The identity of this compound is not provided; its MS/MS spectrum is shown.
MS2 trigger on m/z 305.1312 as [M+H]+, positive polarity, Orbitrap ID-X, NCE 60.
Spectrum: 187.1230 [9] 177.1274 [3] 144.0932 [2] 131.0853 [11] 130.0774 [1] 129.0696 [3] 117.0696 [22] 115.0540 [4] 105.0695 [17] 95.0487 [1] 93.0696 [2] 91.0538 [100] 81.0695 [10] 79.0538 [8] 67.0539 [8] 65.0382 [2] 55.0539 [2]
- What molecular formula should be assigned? C16H20N2O2S
- Best-matching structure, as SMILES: Cc1ccn(S(=O)(=O)c2ccc(C3CCCCC3)cc2)n1
